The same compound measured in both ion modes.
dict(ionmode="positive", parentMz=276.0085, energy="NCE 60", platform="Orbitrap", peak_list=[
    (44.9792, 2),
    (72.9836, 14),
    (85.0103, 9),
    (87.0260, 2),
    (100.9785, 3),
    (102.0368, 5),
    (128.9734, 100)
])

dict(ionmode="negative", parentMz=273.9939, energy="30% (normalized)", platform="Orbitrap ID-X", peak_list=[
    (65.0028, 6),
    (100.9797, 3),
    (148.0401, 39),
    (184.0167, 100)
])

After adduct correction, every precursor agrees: 275.0012 from 276.0085 as [M+H]+; 275.0012 from 273.9939 as [M-H]-.
Suggest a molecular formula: C10H10ClNO4S. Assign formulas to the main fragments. from the [M-H]- precursor, 184.0167 C8H7ClNO2-; 148.0401 C8H6NO2-; 65.0028 C4HO-. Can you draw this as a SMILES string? c1cc(C(=O)NC2(C(=O)O)CCSC2)oc1Cl.
